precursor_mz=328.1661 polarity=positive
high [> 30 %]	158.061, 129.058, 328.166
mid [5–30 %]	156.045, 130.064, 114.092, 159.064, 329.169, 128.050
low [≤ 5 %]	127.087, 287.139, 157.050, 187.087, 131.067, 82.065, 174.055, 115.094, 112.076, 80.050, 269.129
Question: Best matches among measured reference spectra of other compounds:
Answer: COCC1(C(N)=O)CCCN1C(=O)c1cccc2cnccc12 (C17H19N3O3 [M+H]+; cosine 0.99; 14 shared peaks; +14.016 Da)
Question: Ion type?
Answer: [M+H]+
Question: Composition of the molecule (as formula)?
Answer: C18H21N3O3
Question: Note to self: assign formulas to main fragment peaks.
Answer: 158.061 C10H8NO+, 156.045 C10H6NO+, 129.058 C9H7N+
Question: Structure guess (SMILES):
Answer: CNC(=O)C1(COC)CCCN1C(=O)c1cccc2cnccc12
Question: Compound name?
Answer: 1-(isoquinoline-5-carbonyl)-2-(methoxymethyl)-N-methylpyrrolidine-2-carboxamide
Question: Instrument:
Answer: Bruker timsTOF Pro 2
Question: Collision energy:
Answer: 40 eV
Question: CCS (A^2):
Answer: 179.7
